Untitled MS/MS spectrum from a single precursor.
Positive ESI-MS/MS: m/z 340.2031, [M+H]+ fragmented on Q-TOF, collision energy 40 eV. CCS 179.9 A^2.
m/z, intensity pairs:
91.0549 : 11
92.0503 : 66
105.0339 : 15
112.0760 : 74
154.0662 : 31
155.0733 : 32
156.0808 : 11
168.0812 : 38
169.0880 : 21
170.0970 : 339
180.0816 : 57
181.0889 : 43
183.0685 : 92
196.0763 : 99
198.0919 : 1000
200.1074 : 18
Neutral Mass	339.1947
Fragments	198.0919 C13H12NO+; 196.0763 C13H10NO+; 183.0685 C12H9NO+; 170.0970 C12H12N+; 112.0760 C6H10NO+
Formula	C20H25N3O2
Groups	tertiary amine; benzene ring; pyridine; morpholine; pyrrolidine
Smiles	C12CN(Cc3cccc(OCc4ccccn4)c3)CC1N(C)CCO2
